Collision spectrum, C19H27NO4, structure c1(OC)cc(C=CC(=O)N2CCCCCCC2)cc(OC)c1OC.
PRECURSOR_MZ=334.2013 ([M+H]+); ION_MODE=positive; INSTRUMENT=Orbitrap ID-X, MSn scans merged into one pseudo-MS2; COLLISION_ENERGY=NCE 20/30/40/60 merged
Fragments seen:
334.202 195
221.081 999
193.086 257
191.034 90
190.063 211
178.063 128
175.039 145
163.039 318
162.068 155
147.044 249
135.044 155
119.049 140
114.128 169
107.049 135
103.054 93
102.046 210
95.049 97
91.054 209
79.054 117
76.031 97
